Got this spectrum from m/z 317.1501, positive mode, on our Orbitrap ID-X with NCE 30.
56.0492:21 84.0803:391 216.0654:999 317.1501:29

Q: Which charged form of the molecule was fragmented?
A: [M+H]+
Q: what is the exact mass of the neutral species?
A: 316.1423
Q: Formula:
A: C17H20N2O4
Q: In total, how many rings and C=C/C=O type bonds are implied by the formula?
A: 9
Q: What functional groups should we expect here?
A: amide; imide; alcohol; benzene ring; pyrrolidine
Q: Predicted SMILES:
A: O=C1CC(Cc2ccc(C(=O)N3CCCC3CO)cc2)C(=O)N1
